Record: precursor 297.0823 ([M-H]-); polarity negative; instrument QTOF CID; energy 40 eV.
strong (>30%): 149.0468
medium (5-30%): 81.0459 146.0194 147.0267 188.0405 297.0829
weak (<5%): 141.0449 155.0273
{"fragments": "188.0405 C10H8N2S-; 81.0459 C4H5N2-", "formula": "C15H14N4OS", "rdbe": "11", "smiles": "Cn1nccc1C(=O)Nc1nc(Cc2ccccc2)cs1"}
